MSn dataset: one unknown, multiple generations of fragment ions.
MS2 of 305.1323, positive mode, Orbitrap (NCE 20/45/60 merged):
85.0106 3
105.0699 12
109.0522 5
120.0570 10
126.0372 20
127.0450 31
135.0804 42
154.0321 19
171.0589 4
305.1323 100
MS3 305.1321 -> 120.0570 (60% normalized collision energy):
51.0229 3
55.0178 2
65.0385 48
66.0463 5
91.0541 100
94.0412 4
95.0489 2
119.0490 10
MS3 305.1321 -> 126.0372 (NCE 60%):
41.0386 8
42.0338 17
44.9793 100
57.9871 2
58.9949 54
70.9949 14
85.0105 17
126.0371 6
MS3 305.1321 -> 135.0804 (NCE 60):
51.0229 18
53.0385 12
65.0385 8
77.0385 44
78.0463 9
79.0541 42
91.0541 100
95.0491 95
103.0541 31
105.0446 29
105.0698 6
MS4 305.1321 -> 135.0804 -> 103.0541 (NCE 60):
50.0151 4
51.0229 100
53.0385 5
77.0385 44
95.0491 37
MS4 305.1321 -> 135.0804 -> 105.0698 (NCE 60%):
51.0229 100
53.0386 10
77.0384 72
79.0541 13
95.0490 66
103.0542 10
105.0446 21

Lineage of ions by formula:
C16H21N2O2S+ -(C8H13N2OS)-> C8H8O+
C16H21N2O2S+ -(C10H13NO2)-> C6H8NS+
C16H21N2O2S+ -(C7H10N2OS)-> C9H11O+ -(CH4O)-> C8H7+
C16H21N2O2S+ -(C7H10N2OS)-> C9H11O+ -(CH2O)-> C8H9+
{"adduct": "[M+H]+", "formula": "C16H20N2O2S", "smiles": "COc1ccc(CCNC(=O)Cc2sc(C)nc2C)cc1"}
